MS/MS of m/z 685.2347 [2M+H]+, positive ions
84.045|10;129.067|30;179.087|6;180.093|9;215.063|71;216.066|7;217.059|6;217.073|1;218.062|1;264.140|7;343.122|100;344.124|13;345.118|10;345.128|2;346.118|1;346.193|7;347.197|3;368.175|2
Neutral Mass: 342.1135
Formula: C19H19ClN2O2
Fragments: 264.140 C18H18NO+; 215.063 C14H12Cl+; 180.093 C14H12+; 129.067 C5H9N2O2+; 84.045 C4H6NO+
Groups: amide, lactam, benzene ring, aryl chloride
Smiles: O=C1CCC(C(=O)NC(Cc2ccc(Cl)cc2)c2ccccc2)N1
Instrument: Bruker timsTOF Pro 2
Collision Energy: stepped 20/40/60 eV
Ccs: 249.1
